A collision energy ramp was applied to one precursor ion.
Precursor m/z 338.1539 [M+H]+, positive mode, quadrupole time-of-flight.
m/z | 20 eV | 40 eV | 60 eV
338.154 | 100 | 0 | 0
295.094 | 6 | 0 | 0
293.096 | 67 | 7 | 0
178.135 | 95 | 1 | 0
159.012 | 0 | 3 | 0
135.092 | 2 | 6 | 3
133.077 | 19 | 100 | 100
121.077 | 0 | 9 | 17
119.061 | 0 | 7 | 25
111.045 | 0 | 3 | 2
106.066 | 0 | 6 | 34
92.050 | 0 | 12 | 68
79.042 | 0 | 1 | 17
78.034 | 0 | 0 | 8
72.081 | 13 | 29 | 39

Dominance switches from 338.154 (C16H24N3O3S+) to 133.077 (C8H9N2+) across the collision energy range.
{"fragments": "293.096 C14H17N2O3S+, 178.135 C10H16N3+, 133.077 C8H9N2+, 121.077 C7H9N2+, 119.061 C7H7N2+, 106.066 C7H8N+, 92.050 C6H6N+, 79.042 C5H5N+", "formula": "C16H23N3O3S", "smiles": "N(C)(C)CCN(Cc1ccccn1)S(=O)(=O)c1cc(C)oc1C"}
